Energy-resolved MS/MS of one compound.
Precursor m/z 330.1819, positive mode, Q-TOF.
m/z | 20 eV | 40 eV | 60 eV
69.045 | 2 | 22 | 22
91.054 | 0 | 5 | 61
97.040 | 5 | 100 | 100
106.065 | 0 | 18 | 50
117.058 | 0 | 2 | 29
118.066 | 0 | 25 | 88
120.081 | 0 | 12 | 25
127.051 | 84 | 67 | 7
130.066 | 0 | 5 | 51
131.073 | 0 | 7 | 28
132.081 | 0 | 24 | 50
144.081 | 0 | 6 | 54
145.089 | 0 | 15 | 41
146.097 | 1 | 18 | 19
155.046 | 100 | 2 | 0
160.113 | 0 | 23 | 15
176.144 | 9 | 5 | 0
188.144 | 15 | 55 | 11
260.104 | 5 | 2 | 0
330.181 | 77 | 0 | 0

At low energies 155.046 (C6H7N2O3+) dominates the spectrum; 97.040 (C4H5N2O+) does so at high energies.
What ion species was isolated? [M+H]+. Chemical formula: C18H23N3O3. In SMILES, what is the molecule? CCCC1CCc2ccccc2N1C(=O)COCc1nc(C)no1.
